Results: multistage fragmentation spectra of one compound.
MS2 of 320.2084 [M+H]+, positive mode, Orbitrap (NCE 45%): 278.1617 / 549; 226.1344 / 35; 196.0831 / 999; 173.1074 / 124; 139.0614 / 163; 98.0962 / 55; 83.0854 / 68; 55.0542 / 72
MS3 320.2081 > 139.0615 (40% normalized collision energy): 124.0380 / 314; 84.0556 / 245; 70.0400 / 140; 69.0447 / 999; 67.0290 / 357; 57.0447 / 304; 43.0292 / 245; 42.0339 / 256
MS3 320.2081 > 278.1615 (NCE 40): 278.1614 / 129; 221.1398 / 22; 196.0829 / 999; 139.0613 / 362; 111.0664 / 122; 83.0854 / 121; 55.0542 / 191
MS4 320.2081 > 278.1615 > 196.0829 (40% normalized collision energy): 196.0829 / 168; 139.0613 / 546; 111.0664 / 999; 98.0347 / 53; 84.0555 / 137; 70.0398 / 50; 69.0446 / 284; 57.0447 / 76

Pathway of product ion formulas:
C16H26N5O2+ -(C3H6)-> C13H20N5O2+ -(C6H10)-> C7H10N5O2+
- Assigned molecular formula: C16H25N5O2
- Connectivity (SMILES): n1(C(C)C)c(NC2CCCCC2)nc2c1c(=O)n(C)c(=O)n2C
